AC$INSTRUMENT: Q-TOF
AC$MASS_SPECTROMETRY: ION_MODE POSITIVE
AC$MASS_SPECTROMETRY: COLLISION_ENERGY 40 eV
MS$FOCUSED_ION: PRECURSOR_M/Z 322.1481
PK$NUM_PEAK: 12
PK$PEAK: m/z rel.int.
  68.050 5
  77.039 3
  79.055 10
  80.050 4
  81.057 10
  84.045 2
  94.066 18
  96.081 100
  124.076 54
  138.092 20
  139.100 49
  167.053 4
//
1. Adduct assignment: [M+H]+
2. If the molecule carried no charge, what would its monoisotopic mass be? 321.1399
3. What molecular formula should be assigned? C17H23NO3S
4. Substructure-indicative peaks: 77.039 = phenyl
5. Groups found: sulfone, benzene ring
6. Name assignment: 5-tert-butyl-2-{[4-(propan-2-yl)benzenesulfonyl]methyl}-1,3-oxazole
7. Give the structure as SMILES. CC(C)c1ccc(S(=O)(=O)Cc2ncc(C(C)(C)C)o2)cc1
